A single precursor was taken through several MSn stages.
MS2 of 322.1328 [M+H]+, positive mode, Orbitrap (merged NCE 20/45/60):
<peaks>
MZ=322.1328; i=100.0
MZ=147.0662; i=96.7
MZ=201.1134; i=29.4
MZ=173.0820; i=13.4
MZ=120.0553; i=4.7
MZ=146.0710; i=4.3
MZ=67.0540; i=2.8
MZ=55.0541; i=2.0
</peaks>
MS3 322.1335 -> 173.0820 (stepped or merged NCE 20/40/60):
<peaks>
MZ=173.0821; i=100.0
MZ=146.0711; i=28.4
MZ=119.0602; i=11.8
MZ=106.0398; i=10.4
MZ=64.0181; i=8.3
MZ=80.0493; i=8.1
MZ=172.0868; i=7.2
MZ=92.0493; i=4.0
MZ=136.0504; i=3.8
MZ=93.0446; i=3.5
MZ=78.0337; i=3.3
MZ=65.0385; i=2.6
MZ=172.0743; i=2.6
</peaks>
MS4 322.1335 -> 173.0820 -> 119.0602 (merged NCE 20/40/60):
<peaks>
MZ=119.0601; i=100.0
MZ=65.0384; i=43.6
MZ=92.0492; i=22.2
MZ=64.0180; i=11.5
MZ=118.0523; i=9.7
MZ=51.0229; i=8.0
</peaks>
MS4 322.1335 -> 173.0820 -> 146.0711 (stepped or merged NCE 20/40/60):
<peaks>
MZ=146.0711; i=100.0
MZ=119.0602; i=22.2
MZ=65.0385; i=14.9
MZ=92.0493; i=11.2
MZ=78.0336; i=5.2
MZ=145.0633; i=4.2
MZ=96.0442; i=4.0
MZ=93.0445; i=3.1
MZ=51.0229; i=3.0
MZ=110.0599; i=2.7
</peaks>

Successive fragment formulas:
C14H20N5O2S+ -(C5H11NO2S)-> C9H9N4+ -(C2H2N2)-> C7H7N2+
C14H20N5O2S+ -(C5H11NO2S)-> C9H9N4+ -(CHN)-> C8H8N3+
1. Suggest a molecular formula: C14H19N5O2S
2. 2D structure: O=S(=O)(NC1CCN(c2nccn3nccc23)CC1)C1CC1
